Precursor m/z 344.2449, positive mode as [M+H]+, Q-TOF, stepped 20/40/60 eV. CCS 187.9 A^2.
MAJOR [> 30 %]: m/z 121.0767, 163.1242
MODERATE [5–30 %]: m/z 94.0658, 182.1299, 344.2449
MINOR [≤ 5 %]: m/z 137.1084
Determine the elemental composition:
C19H29N5O
Annotated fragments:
182.1299 C9H16N3O+, 163.1242 C10H15N2+, 137.1084 C8H13N2+, 121.0767 C7H9N2+, 94.0658 C6H8N+
Proposed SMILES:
Cc1nn(CC)c(C)c1CC(=O)NC1CCCc2cn(C(C)C)nc21
